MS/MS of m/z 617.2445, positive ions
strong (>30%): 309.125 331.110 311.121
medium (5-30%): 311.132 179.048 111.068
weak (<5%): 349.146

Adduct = [2M+H]+
Formula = C15H20N2O3S
Smiles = CCC1c2ccccc2CN1C(=O)CN1CCCS1(=O)=O
Instrument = Bruker timsTOF Pro 2
Collision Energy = 40 eV
Ccs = 234.8
